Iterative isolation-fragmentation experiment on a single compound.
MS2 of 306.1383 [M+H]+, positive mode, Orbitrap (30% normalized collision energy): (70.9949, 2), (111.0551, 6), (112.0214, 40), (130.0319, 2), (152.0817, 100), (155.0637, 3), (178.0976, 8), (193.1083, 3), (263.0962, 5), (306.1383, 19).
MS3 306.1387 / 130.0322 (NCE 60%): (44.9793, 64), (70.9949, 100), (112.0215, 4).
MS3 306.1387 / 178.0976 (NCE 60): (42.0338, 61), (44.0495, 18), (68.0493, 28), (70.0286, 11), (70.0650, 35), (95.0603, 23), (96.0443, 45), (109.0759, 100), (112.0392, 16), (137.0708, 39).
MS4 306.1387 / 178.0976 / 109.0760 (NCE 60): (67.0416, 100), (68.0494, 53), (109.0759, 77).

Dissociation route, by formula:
C14H20N5OS+, minus C5H8N2S gives C9H12N3O+
1. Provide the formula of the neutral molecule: C14H19N5OS
2. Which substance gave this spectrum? 4-methoxy-6-{4-[(2-methyl-1,3-thiazol-4-yl)methyl]piperazin-1-yl}pyrimidine
3. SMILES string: COc1cc(N2CCN(Cc3csc(C)n3)CC2)ncn1
